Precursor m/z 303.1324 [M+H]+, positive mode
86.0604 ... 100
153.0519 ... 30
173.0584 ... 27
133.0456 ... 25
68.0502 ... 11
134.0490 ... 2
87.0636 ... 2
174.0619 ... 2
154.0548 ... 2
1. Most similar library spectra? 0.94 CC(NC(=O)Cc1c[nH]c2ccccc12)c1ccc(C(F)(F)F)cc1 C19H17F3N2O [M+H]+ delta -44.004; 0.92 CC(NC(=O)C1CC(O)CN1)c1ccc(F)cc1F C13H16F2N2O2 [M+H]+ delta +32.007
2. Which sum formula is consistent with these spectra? C14H17F3N2O2
3. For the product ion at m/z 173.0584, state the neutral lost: C5H10N2O2
4. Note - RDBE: 6
5. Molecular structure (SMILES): c1ccc(C(F)(F)F)cc1C(C)NC(=O)C1CC(O)CN1
6. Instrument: Bruker timsTOF Pro 2
7. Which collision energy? 40 eV
